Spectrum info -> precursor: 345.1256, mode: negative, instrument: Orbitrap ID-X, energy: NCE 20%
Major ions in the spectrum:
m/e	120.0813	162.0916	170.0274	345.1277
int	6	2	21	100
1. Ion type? [M+Cl]-
2. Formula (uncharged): C15H23ClN4O
3. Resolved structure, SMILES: Clc1cnc(N(C)C2CCN(CC3CCCO3)CC2)nc1
